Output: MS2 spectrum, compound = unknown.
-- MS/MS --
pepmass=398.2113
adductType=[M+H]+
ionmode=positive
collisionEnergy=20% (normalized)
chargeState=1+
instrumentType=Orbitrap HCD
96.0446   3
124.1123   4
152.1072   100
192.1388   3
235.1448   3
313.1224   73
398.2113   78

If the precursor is [M+H]+, then M = 398.2113 - 1.0073 = 397.2040 Da.
Elemental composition C19H31N3O4S (+1.2 ppm, RDBE 6), picked from 33 formulas within 5 ppm.
Fragment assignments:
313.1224 C14H21N2O4S+, loss of piperidine (C5H11N)
192.1388 C12H18NO+, loss of C7H14N2O3S
152.1072 C9H14NO+, loss of C10H18N2O3S
124.1123 C8H14N+, loss of C11H18N2O4S
96.0446 C5H6NO+, loss of C14H26N2O3S
Annotation: CC(C)C1C(=O)N(S(C)(=O)=O)C2CCN(C(=O)C=CCN3CCCCC3)C12, C19H31N3O4S
To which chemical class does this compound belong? N-acylpyrrolidines
